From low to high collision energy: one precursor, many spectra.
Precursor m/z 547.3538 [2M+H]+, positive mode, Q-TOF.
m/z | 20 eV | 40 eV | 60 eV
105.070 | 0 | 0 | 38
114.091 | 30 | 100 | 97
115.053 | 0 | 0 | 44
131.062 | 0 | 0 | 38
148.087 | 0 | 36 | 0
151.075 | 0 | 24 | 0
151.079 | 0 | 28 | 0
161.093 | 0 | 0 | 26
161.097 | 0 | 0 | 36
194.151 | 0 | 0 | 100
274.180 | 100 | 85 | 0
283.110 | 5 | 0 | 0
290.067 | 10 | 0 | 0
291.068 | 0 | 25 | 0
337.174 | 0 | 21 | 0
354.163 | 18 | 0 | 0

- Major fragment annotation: 274.180 C17H24NO2+; 161.097 C11H13O+; 151.075 C9H11O2+; 148.087 C10H12O+; 115.053 C9H7+; 114.091 C6H12NO+; 105.070 C8H9+
- Which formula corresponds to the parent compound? C17H23NO2
- Translate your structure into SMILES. CC1(C)CC1C(=O)NC1(c2ccccc2)CCOCC1
